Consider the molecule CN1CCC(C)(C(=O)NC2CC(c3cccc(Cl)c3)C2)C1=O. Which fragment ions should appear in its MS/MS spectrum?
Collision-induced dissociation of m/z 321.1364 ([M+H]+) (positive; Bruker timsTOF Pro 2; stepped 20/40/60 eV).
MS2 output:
> 84.081 | 5 = C5H10N+
> 89.039 | 3 = C7H5+
> 112.076 | 35 = C6H10NO+
> 115.055 | 21 = C9H7+
> 125.016 | 39 = C7H6Cl+
> 127.055 | 7 = C10H7+
> 128.062 | 19 = C10H8+
> 129.070 | 61 = C10H9+
> 130.078 | 77 = C10H10+
> 137.016 | 2 = C8H6Cl+
> 139.087 | 47 = C7H11N2O+
> 140.071 | 7 = C7H10NO2+
> 157.097 | 28 = C7H13N2O2+
> 165.047 | 100 = C10H10Cl+
> 321.137 | 57 = C17H22ClN2O2+
